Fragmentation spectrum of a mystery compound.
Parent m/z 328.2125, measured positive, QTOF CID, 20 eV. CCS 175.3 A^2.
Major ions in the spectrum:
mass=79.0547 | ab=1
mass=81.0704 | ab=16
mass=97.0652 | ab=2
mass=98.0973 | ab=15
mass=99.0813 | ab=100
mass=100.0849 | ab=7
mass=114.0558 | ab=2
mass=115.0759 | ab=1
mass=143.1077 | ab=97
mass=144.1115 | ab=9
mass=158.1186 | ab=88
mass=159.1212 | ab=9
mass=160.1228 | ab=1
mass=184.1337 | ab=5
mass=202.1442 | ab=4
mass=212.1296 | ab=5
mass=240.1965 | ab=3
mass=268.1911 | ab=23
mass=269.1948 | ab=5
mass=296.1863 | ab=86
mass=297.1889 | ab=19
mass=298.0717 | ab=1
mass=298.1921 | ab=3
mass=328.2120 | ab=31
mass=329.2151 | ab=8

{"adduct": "[M+H]+", "neutral_mass": "327.2046", "precursor_ion": "C17H30NO5+", "fragments": "158.1186 C8H16NO2+; 143.1077 C8H15O2+; 99.0813 C6H11O+", "formula": "C17H29NO5", "rdbe": "4", "groups": "ester, amide, methoxy", "smiles": "COC(=O)C1(N(C)C(=O)C(C)OCC2CCCCO2)CCCC1"}
